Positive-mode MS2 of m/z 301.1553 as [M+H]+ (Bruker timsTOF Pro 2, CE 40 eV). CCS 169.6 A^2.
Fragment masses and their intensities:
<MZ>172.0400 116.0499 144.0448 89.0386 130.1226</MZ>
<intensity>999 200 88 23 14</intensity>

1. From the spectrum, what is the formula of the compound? C17H20N2O3
2. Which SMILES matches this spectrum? COCC1(C)CCN(C(=O)c2cccc3ccc(O)nc23)C1
